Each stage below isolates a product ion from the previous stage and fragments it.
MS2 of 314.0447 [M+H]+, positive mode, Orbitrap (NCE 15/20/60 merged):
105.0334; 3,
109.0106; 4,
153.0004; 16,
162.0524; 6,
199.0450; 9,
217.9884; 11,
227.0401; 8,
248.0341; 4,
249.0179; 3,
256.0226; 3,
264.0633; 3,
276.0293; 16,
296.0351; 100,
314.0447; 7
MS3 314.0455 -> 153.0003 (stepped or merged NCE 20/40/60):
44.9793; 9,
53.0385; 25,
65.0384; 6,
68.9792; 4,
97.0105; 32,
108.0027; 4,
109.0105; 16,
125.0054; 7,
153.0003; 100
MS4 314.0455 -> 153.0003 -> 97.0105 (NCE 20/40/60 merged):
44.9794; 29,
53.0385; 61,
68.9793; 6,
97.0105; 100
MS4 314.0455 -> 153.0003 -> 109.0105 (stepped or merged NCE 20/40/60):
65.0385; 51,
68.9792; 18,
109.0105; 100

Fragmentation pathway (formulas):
C14H11F3NO2S+ -(C7H6F3N)-> C7H5O2S+ -(C2O2)-> C5H5S+
C14H11F3NO2S+ -(C7H6F3N)-> C7H5O2S+ -(CO2)-> C6H5S+
Q: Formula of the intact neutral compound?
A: C14H10F3NO2S
Q: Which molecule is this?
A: 2-{[2-amino-4-(trifluoromethyl)phenyl]sulfanyl}benzoic acid
Q: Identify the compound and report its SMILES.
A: Nc1cc(C(F)(F)F)ccc1Sc1ccccc1C(=O)O
